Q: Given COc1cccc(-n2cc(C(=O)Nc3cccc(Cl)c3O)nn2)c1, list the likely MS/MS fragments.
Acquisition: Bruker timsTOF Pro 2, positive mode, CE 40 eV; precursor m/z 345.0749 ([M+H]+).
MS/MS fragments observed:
(132.045,100)
(147.068,68)
(146.060,66)
(174.056,59)
(133.053,57)
(160.040,46)
(159.032,37)
(134.060,26)
(136.076,25)
(107.049,25) "C7H7O+"
(116.050,24)
(162.055,22)
Collision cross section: 180.3
